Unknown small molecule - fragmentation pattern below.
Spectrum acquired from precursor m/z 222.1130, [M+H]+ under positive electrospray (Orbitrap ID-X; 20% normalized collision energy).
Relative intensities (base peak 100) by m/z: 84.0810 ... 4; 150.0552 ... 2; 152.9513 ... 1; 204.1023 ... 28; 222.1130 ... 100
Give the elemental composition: C12H15NO3
Deduced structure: c1cc(C(=O)O)ccc1N1CCC(O)CC1
